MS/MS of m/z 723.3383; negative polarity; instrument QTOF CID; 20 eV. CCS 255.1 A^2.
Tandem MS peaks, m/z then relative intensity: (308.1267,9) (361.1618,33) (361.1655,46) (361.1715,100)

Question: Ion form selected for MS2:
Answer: [2M-H]-
Question: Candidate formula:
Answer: C21H22N4O2
Question: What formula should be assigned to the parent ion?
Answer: C42H43N8O4-
Question: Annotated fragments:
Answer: 361.1655 C21H21N4O2-
